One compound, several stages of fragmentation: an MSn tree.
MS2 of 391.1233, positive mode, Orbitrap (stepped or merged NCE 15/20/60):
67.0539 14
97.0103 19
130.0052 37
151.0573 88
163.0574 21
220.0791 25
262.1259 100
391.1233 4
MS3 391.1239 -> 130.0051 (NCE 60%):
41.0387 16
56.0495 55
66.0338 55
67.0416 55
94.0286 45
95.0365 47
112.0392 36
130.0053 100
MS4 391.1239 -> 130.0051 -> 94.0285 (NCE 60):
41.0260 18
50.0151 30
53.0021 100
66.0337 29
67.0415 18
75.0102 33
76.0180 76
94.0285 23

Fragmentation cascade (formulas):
C20H24ClN2O2S+ -(C15H19NOS)-> C5H5ClNO+ -(ClH)-> C5H4NO+
{"adduct": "[M+H]+", "formula": "C20H23ClN2O2S", "smiles": "O=C(N1CCC(Oc2ccncc2Cl)CC1)C1(c2cccs2)CCCC1"}
